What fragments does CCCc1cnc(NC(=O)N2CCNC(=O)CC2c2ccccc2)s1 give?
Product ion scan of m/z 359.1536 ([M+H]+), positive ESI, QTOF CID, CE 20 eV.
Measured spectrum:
mzs = np.array([86.0602, 87.0553, 169.0437, 171.0409, 174.0920, 191.1187, 205.0322, 255.0909, 359.1533])
intensities = np.array([8, 3, 61, 4, 30, 100, 3, 3, 4])
ann = ["C4H8NO+", "C3H7N2O+", "C7H9N2OS+", "", "C11H12NO+", "C11H15N2O+", "", "C10H15N4O2S+", "C18H23N4O2S+"]
CCS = 183.6
